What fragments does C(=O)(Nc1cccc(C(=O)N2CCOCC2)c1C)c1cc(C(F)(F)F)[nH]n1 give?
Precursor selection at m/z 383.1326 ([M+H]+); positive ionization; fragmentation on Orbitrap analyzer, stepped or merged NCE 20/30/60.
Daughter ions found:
383.1322|0.25[C17H18F3N4O3+]  296.0645|1.00[C13H9F3N3O2+]  278.0539|0.03[C13H7F3N3O+]  276.0585|0.03  268.0696|0.13[C12H9F3N3O+]  248.0633|0.05[C12H8F2N3O+]  221.1288|0.12[C12H17N2O2+]  220.0571|0.19  181.0221|0.31  179.0264|0.04  176.1308|0.04[C11H16N2+]  134.0600|0.14[C8H8NO+]  133.0759|0.06[C8H9N2+]  133.0522|0.04  114.0550|0.07[C5H8NO2+]  107.0491|0.07  106.0651|0.06[C7H8N+]  95.0491|0.07  79.0541|0.14  70.0287|0.11[C3H4NO+]
